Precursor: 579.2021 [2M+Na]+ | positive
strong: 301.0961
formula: C14H15FN2O3
fragments: 301.0961 C14H15FN2NaO3+
instrument: Bruker timsTOF Pro 2
collision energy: 20 eV
ccs: 221.5
